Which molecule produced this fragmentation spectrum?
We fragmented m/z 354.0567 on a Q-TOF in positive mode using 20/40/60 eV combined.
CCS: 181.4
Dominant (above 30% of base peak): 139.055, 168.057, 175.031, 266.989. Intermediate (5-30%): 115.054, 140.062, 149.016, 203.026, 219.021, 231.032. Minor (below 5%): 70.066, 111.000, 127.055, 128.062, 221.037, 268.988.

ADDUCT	[M+H]+
FORMULA	C16H16ClNO4S
GROUPS	sulfonamide, benzene ring, aryl chloride
SMILES	O=S(=O)(NC1CCOC1)c1ccc(Oc2ccccc2Cl)cc1
NAME	4-(2-chlorophenoxy)-N-(oxolan-3-yl)benzene-1-sulfonamide
